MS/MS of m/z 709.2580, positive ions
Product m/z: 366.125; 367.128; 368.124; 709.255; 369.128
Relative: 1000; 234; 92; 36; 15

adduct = [2M+Na]+
formula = C18H21N3O2S
instrument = Bruker timsTOF Pro 2
collision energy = 20 eV
ccs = 273.5
